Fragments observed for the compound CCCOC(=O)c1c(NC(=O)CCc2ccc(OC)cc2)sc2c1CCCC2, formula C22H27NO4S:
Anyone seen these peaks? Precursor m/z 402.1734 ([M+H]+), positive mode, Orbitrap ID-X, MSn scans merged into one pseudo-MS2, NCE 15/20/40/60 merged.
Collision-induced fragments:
402.173 10
342.116 95
324.105 2
240.105 20
198.058 6
180.048 29
154.068 4
153.037 2
125.042 4
121.065 100
91.054 3
78.046 5
